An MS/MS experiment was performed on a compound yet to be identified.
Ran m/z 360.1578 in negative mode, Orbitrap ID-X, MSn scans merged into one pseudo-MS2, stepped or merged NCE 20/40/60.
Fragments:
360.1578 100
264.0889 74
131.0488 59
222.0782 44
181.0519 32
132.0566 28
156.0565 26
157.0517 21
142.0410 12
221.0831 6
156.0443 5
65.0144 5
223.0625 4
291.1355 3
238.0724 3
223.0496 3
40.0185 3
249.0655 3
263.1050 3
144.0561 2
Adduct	[M-H]-
Precursor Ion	C19H18N7O-
Fragments	264.0889 C14H10N5O-; 222.0782 C12H8N5-; 131.0488 C7H5N3-
Formula	C19H19N7O
Name	1-(1H-1,3-BENZODIAZOL-2-YL)-4-(1-ETHYL-1H-PYRAZOL-4-YL)-3-METHYL-1H,4H,5H,6H,7H-PYRAZOLO[3,4-B]PYRIDIN-6-ONE
Smiles	CCn1cc(C2CC(=O)Nc3c2c(C)nn3-c2nc3ccccc3[nH]2)cn1
